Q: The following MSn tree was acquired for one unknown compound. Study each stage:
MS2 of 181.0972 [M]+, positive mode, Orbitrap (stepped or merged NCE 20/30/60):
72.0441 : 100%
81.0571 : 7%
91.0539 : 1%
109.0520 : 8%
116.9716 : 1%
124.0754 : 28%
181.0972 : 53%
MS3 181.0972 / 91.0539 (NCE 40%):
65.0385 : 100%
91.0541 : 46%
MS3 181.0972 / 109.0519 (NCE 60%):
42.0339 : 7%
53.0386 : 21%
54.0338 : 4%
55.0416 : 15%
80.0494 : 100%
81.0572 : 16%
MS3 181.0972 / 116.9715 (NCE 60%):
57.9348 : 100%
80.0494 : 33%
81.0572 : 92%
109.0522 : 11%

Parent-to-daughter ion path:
C9H13N2O2+, minus C3H6NO gives C6H7NO+
FORMULA: C9H13N2O2+
CLASS: Organoheterocyclic compounds > Pyridines and derivatives > Methylpyridines
SMILES: CN(C)C(=O)Oc1ccc[n+](C)c1
NAME: pyridostigmine
